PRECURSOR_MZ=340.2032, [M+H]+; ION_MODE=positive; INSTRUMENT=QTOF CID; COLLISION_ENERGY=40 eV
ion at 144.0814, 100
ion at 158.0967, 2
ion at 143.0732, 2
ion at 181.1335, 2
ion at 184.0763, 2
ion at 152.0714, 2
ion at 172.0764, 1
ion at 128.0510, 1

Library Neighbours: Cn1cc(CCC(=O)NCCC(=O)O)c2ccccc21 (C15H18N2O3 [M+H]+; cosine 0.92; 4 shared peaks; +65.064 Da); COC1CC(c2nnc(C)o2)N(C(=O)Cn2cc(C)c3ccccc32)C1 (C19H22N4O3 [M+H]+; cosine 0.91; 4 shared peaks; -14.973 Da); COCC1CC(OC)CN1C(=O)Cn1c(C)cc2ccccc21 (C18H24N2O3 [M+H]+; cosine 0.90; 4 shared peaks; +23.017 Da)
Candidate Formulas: C20H25N3O2 (+3.7 ppm), C12H29N5O4S (+5.6 ppm), C15H25F4N3O (+7.5 ppm), C17H26F5N (-7.7 ppm); 27 CHNOPSFCl formulas within 10 ppm
Formula: C20H25N3O2
Fragments: 144.0814 C10H10N+
Smiles: Cc1cn(CC(=O)N2CCCC(C(=O)NC3CC3)C2)c2ccccc12
